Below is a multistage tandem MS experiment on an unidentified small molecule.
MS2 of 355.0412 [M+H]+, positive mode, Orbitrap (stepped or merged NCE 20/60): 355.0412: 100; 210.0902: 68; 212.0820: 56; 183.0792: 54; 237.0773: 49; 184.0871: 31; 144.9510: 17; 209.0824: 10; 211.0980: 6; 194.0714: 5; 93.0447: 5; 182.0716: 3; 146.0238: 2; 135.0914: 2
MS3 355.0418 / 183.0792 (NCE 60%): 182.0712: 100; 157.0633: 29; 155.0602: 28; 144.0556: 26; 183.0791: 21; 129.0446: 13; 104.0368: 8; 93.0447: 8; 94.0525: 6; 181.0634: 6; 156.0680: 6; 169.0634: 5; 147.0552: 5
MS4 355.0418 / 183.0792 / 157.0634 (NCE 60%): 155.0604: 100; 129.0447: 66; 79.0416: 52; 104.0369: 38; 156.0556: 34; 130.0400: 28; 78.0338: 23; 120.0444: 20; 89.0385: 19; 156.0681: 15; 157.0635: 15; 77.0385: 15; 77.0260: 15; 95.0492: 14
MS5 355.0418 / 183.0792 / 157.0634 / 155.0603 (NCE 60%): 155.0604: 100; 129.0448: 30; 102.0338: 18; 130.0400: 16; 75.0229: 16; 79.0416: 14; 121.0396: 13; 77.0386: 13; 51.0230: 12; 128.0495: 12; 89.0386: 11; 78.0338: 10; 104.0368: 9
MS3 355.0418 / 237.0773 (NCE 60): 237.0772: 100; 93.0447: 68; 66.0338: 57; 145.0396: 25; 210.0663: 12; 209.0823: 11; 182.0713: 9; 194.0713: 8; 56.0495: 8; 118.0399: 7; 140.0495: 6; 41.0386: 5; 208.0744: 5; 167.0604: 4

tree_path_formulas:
C17H12ClN4OS+, minus C4H3ClS gives C13H9N4O+
- MolecularFormula: C17H11ClN4OS
- Structure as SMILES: O=C(Nc1ccc(-c2nc3ccncc3[nH]2)cc1)c1cc(Cl)cs1
